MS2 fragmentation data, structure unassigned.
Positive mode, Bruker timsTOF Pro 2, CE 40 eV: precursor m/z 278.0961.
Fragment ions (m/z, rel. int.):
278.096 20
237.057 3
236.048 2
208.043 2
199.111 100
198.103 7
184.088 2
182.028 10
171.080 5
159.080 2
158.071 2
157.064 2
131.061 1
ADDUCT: [M+H]+
FORMULA: C13H15N3O2S
SMILES: CS(=O)(=O)c1cccc(-c2nnc3n2CCCC3)c1
